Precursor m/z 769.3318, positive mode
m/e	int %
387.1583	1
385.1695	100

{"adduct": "[2M+H]+", "neutral_mass": "384.1620", "formula": "C20H24N4O2S", "fragments": "385.1695 C20H25N4O2S+", "instrument": "Bruker timsTOF Pro 2", "collision_energy": "20 eV", "ccs": "287.8"}
